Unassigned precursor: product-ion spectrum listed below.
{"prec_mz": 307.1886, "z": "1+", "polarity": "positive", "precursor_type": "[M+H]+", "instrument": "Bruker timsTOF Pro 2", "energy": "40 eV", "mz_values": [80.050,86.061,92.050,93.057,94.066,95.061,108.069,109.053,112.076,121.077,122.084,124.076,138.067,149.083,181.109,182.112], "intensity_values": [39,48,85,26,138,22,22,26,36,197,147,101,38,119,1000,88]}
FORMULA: C14H22N6O2
GROUPS: methoxy, tertiary amine, pyrrolidine
SMILES: COC1CN(Cc2nc(C(C)(C)C)no2)CC1c1c[nH]nn1
NAME: 3-tert-butyl-5-{[(3S,4S)-3-methoxy-4-(1H-1,2,3-triazol-4-yl)pyrrolidin-1-yl]methyl}-1,2,4-oxadiazole
